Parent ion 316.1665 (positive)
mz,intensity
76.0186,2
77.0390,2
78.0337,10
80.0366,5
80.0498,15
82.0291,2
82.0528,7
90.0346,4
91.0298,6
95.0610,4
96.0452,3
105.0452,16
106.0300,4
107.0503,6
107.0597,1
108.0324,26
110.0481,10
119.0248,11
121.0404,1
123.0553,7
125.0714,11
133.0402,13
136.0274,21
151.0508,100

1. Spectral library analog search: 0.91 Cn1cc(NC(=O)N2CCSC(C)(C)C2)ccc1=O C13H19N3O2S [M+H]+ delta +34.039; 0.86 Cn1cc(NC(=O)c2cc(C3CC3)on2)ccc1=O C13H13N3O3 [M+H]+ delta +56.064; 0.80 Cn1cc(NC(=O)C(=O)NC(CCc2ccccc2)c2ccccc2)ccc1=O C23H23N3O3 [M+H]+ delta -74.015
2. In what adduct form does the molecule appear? [M+H]+
3. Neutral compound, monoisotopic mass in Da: 315.1583
4. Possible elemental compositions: C17H21N3O3 (+3.0 ppm), C15H23F2N3S (+3.6 ppm), C11H22N7O2P (+6.2 ppm), C12H21F4N3O2 (+7.1 ppm); 34 CHNOPSFCl formulas within 10 ppm
5. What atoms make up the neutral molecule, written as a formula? C17H21N3O3
6. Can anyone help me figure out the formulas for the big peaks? 151.0508 C7H7N2O2+, 136.0274 C6H4N2O2+, 133.0402 C7H5N2O+, 125.0714 C6H9N2O+, 119.0248 C6H3N2O+, 108.0324 C5H4N2O+, 105.0452 C6H5N2+, 80.0498 C5H6N+
7. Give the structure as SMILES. CC(C)Oc1cccc(CNC(=O)Nc2ccc(=O)n(C)c2)c1
8. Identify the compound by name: 1-(1-methyl-6-oxo-1,6-dihydropyridin-3-yl)-3-{[3-(propan-2-yloxy)phenyl]methyl}urea
9. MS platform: Bruker timsTOF Pro 2
10. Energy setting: 60 eV
11. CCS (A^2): 183.8
